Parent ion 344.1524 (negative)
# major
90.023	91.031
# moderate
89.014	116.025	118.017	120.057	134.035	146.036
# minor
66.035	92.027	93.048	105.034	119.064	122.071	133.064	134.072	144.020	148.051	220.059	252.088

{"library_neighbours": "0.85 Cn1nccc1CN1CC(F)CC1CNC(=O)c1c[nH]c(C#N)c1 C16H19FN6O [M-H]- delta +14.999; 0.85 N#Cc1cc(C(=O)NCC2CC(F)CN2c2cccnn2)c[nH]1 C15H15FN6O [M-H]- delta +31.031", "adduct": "[M-H]-", "formula": "C20H19N5O", "fragments": "146.036 C7H4N3O-, 120.057 C6H6N3-, 116.025 C6H2N3-, 91.031 C5H3N2-, 90.023 C5H2N2-", "rdbe": "14", "smiles": "N#Cc1c[nH]c(C(=O)N2CCc3c(ncn3CCc3ccccc3)C2)c1", "instrument": "Bruker timsTOF Pro 2", "collision_energy": "60 eV", "ccs": "181.4"}
